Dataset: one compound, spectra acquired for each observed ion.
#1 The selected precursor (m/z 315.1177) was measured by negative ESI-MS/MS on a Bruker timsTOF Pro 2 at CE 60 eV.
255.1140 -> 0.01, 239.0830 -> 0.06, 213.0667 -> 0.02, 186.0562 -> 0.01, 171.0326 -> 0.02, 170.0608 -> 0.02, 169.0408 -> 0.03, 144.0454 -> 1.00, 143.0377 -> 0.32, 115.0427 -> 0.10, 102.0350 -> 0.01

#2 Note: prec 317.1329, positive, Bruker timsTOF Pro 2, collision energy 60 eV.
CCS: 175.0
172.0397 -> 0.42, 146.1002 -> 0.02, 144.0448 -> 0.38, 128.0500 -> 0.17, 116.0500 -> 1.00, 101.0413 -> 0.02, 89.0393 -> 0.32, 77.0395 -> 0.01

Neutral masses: 316.1250 from 315.1177 as [M-H]-; 316.1256 from 317.1329 as [M+H]+.
Question: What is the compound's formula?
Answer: C17H20N2O2S
Question: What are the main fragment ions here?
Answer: from the [M-H]- precursor, 239.0830 C14H11N2O2-; 169.0408 C10H5N2O-; 144.0454 C9H6NO-; 143.0377 C9H5NO-; 115.0427 C8H5N-
Question: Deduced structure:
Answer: O=C(c1c[nH]c2ccccc2c1=O)N1CCSC(C(C)C)C1
